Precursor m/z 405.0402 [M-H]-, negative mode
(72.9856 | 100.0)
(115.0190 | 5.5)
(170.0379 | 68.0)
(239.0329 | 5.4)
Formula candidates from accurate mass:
C15H14ClF3N4O2S (-0.8 ppm), C16H15ClF3N2O3P (+3.4 ppm), C15H12Cl2N8O2 (+3.6 ppm), C12H14F4N2O7S (+4.2 ppm), C18H8ClFN8O (-4.6 ppm); 274 CHNOPSFCl formulas within 10 ppm
What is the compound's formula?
C15H14ClF3N4O2S
Product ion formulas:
170.0379 C8H9ClNO-
Does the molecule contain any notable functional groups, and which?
urea, benzene ring, trifluoromethyl, aryl chloride
What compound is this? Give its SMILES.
O=C(NCc1ccc(Cl)c(C(F)(F)F)c1)Nc1nnc(C2CCCO2)s1
Instrument:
Bruker timsTOF Pro 2
CE:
60 eV
CCS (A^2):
216.3
